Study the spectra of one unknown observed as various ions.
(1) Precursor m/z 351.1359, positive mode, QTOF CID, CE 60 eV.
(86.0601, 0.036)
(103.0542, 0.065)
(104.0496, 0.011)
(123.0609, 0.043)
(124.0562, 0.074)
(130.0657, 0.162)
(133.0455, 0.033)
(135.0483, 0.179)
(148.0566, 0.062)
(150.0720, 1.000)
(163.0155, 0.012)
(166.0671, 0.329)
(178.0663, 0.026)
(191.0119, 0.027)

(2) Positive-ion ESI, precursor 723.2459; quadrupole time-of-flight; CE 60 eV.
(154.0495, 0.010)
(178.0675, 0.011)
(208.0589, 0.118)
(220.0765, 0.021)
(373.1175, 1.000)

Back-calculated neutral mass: 350.1286 from 351.1359 as [M+H]+, 350.1283 from 723.2459 as [2M+Na]+.
- Molecular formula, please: C17H19FN2O5
- Which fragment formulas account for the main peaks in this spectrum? from the [2M+Na]+ precursor, 373.1175 C17H19FN2NaO5+
- Candidate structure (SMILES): O=C(O)C1CN(C(=O)CCN2C(=O)CCc3cc(F)ccc32)CCO1
